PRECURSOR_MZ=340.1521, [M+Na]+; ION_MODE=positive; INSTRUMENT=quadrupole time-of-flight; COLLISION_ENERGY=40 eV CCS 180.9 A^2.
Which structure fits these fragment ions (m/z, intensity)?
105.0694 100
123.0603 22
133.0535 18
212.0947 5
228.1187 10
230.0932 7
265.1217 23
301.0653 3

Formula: C18H23NO4
Smiles: c1cc2c(c(C(=O)N3CCOC(C)(C(=O)O)C3)c1)CCCCC2
